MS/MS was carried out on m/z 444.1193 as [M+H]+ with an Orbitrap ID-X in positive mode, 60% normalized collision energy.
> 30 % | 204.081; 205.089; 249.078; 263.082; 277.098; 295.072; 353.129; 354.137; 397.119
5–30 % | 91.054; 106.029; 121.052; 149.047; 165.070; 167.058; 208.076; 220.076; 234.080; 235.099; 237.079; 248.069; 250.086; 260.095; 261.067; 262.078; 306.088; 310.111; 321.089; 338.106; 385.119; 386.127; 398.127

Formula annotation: C24H17N3O6
Major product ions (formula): 354.137 C23H18N2O2+; 353.129 C23H17N2O2+; 295.072 C16H11N2O4+; 277.098 C17H13N2O2+; 263.082 C16H11N2O2+
Exam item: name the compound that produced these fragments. QNZ46
Identify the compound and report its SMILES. COc1ccc2nc(C=Cc3cccc([N+](=O)[O-])c3)n(-c3ccc(C(=O)O)cc3)c(=O)c2c1
